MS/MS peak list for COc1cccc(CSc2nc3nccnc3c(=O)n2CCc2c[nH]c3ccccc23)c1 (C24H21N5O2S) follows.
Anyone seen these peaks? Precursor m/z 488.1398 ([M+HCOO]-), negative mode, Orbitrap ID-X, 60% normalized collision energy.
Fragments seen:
44.9977 20
138.0136 50
153.0371 100
